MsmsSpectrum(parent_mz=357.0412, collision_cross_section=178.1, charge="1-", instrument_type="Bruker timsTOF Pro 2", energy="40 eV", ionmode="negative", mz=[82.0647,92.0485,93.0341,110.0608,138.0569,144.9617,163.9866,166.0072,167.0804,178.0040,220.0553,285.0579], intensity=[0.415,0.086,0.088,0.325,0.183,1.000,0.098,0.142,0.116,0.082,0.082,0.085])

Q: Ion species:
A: [M-H]-
Q: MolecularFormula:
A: C15H16Cl2N2O4
Q: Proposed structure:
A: CNC(=O)C1CCC(C(=O)O)N(C(=O)c2ccc(Cl)cc2Cl)C1
